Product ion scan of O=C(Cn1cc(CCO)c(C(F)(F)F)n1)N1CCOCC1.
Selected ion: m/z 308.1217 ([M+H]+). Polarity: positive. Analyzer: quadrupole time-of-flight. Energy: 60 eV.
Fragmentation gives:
strong (>30%): 100.076
medium (5-30%): 193.060 175.049 163.049 162.040 155.042 154.035 148.037 128.031 125.051 116.031 108.024 106.053 105.045 101.020 93.045 86.061 80.051 78.034 70.065
